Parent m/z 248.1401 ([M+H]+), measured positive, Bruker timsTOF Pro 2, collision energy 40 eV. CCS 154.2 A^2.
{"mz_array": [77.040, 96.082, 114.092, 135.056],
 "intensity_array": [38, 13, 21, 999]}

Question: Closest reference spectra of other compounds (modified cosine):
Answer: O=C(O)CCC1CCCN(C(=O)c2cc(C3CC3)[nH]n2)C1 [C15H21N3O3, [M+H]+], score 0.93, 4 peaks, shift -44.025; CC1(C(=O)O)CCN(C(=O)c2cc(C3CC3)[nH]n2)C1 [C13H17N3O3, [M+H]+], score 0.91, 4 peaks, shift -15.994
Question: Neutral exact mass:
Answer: 247.1321
Question: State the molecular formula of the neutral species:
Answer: C13H17N3O2
Question: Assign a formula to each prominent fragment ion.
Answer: 135.056 C7H7N2O+; 77.040 C6H5+
Question: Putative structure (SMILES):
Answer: N1(C(=O)c2n[nH]c3c2CCC3)CC2CCC(C1)O2
